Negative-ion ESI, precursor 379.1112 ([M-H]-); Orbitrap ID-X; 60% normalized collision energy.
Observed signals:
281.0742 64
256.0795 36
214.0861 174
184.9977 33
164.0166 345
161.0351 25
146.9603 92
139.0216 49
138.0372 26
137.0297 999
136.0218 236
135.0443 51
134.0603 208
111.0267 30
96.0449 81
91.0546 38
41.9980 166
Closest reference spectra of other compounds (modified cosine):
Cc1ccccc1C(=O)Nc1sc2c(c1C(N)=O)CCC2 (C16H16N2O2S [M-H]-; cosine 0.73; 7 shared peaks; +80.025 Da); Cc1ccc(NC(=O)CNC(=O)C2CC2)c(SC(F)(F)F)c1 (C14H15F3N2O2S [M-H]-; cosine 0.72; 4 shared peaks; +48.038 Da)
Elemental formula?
C21H20N2O3S
Q: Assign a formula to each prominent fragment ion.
281.0742 C16H13N2OS-; 164.0166 C8H6NOS-; 137.0297 C7H7NS-; 136.0218 C7H6NS-; 134.0603 C8H8NO-; 96.0449 C5H6NO-; 91.0546 C7H7-; 41.9980 CNO-
Which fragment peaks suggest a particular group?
41.9980 = cyanate
Compound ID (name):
N-(2-furylmethyl)-2-[(2-methylbenzoyl)amino]-5,6-dihydro-4H-cyclopenta[b]thiophene-3-carboxamide
Inferred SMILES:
Cc1ccccc1C(=O)Nc1sc2c(c1C(=O)NCc1ccco1)CCC2
